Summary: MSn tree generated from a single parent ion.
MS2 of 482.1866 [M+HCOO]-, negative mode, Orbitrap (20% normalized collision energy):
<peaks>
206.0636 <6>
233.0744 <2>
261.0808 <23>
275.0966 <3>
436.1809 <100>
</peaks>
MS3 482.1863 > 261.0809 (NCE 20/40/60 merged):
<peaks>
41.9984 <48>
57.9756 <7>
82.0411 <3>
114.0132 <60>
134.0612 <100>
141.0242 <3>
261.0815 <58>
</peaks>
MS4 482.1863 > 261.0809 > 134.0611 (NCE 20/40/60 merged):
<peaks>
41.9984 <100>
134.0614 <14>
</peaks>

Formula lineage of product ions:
C24H28N5O4S- -(C12H15NO3)-> C12H13N4OS- -(C4H5N3S)-> C8H8NO-
formula: C23H27N5O2S
smiles: CCc1cccc(C)c1NC(=O)CSc1nnc(CNC(=O)c2cccc(C)c2)n1C
